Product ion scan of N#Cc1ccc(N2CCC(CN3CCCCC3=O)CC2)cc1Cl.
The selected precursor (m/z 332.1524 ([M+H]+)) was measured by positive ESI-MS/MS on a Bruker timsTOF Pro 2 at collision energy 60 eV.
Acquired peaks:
strong (>30%): 84.081 135.995 163.006 164.004 165.022 179.038 203.038 204.045
medium (5-30%): 100.019 100.076 102.035 112.077 129.046 130.053 143.061 155.061 168.069 191.037 205.052 233.085
